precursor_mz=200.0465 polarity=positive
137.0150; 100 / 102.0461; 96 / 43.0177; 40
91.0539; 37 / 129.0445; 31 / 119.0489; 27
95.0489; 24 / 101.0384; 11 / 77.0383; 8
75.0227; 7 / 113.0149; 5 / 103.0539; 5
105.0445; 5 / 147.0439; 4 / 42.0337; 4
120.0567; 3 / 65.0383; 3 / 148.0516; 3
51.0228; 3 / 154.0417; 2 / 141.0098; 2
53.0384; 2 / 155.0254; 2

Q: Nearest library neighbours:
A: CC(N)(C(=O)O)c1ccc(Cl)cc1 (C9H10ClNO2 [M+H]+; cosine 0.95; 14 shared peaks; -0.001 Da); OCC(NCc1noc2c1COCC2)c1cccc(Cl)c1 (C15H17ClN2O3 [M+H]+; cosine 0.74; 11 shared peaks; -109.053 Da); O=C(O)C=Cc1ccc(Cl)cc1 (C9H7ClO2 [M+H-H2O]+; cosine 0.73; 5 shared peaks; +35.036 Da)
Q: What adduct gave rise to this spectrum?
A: [M+H]+
Q: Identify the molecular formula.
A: C9H10ClNO2
Q: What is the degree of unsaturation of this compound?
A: 5
Q: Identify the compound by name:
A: 2-Amino-2-(2-chlorophenyl)propanoic acid
Q: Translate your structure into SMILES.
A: CC(N)(C(=O)O)c1ccccc1Cl
Q: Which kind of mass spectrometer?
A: Orbitrap ID-X
Q: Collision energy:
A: NCE 60
